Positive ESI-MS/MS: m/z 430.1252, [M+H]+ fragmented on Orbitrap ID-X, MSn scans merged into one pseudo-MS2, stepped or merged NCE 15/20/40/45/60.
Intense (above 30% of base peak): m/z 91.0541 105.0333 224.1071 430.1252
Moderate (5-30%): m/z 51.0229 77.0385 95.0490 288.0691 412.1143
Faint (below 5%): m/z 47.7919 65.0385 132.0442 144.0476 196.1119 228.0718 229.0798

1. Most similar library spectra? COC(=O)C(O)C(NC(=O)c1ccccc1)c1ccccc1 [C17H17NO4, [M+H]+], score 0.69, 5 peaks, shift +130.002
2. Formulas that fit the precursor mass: C11H27ClF2N5O4PS (+0.3 ppm), C21H23N3O3S2 (-0.4 ppm), C15H20ClN7O6 (+3.6 ppm); 110 CHNOPSFCl formulas within 5 ppm
3. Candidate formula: C21H23N3O3S2
4. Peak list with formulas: 412.1143 C21H22N3O2S2+; 288.0691 C15H14NO3S+; 105.0333 C7H5O+; 91.0541 C7H7+; 77.0385 C6H5+
5. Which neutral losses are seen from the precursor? H2O (water) to 412.1143
6. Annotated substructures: amide, sulfonamide, benzene ring, thiazole
7. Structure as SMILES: c1cc(C(=O)Nc2nc(C(C)C)cs2)ccc1S(=O)(=O)N(C)Cc1ccccc1
